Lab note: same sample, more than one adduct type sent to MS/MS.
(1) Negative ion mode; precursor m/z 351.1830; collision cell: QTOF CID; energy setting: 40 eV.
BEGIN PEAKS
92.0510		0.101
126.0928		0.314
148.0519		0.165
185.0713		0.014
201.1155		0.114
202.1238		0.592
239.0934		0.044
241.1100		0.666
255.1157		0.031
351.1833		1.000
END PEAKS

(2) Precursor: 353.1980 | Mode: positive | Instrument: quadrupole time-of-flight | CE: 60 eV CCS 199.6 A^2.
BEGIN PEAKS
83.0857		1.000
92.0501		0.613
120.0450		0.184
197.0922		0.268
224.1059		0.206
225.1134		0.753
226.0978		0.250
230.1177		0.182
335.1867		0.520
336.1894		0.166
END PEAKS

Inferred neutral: 352.1903 from 351.1830 as [M-H]-, 352.1907 from 353.1980 as [M+H]+
1. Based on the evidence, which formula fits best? C20H24N4O2
2. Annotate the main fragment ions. from the [M+H]+ precursor, 335.1867 C20H23N4O+; 226.0978 C13H12N3O+; 225.1134 C13H13N4+; 92.0501 C6H6N+; 83.0857 C6H11+
3. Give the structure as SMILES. O=C(Nc1cc2n(n1)CCC2)c1cccc(NC(=O)C2CCCCC2)c1
